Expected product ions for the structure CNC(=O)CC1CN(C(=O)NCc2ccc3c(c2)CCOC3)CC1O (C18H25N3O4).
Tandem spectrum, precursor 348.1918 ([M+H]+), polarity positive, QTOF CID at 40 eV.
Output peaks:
(68.050,6); (74.061,3); (82.067,10); (91.055,13); (98.062,11); (110.060,24); (117.070,3); (119.086,20); (124.076,9); (128.064,3); (128.072,26); (129.071,7); (141.103,5); (147.081,100); (159.113,24); (185.093,42)
